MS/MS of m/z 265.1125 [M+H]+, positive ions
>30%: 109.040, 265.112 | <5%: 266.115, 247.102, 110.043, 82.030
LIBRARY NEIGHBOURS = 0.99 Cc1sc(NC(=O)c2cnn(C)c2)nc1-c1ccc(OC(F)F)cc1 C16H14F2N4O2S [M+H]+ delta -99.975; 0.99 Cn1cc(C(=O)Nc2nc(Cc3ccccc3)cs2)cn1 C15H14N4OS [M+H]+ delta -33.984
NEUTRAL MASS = 264.1045
FORMULA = C12H16N4OS
FRAGMENTS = 247.102 C12H15N4S+; 109.040 C5H5N2O+
NEUTRAL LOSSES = H2O (water) to 247.102
SMILES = Cn1cc(C(=O)Nc2nc(C(C)(C)C)cs2)cn1
INSTRUMENT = Bruker timsTOF Pro 2
COLLISION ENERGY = 20/40/60 eV combined
CCS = 162.8
